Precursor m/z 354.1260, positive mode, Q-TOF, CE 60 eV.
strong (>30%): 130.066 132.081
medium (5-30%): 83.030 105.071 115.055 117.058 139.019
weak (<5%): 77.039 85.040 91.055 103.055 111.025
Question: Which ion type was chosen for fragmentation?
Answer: [M+Na]+
Question: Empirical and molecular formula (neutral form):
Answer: C14H22FN3O3S
Question: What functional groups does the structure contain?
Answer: tertiary amine, sulfonamide, benzene ring, morpholine, aryl fluoride
Question: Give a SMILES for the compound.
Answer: CN(C)C(CNS(=O)(=O)N1CCOCC1)c1cccc(F)c1
